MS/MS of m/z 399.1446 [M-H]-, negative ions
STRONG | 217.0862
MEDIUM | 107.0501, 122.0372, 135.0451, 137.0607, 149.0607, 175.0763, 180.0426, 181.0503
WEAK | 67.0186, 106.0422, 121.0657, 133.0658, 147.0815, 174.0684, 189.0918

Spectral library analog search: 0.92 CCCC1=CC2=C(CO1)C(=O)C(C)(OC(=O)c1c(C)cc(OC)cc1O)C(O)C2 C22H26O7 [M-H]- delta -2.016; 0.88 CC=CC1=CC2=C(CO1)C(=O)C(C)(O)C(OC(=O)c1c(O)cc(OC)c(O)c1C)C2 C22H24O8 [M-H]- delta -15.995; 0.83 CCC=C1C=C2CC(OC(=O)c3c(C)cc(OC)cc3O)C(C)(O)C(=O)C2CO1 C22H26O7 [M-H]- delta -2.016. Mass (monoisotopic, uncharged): 400.1522. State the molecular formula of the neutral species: C22H24O7. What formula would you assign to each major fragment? 217.0862 C13H13O3-, 181.0503 C9H9O4-, 180.0426 C9H8O4-, 135.0451 C8H7O2-, 107.0501 C7H7O-. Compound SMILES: CC=CC1=CC2=C(CO1)C(=O)C(C)(OC(=O)c1c(C)cc(O)cc1OC)C(O)C2. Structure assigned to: Kasanosin C. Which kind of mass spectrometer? Orbitrap ID-X. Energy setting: stepped or merged NCE 15/20/60.
